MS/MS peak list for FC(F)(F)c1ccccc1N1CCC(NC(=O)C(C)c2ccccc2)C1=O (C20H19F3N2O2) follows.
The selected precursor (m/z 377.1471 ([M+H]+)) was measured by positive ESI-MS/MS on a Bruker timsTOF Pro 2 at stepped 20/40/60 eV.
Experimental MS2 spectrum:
77.039 -- 50
79.055 -- 49
103.055 -- 55
105.070 -- 763
127.036 -- 57
150.036 -- 33
154.047 -- 264
174.053 -- 328
205.078 -- 89
208.058 -- 42
225.084 -- 90
228.063 -- 32
229.071 -- 31
245.091 -- 1000
359.138 -- 208
377.149 -- 261
Collision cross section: 180.1
